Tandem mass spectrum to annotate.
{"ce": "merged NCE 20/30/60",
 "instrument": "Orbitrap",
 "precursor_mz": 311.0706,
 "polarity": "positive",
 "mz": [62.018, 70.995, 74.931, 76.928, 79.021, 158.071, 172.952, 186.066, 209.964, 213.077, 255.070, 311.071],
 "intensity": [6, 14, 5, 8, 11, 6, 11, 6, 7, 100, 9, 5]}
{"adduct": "[M+H]+", "neutral_mass": "310.0637", "precursor_ion": "C14H11N6OS+", "fragments": "213.077 C11H9N4O+", "formula": "C14H10N6OS", "groups": "benzene ring; pyrazole; pyrimidine", "smiles": "O=c1c2cnn(-c3ccccc3)c2ncn1Cc1csnn1"}
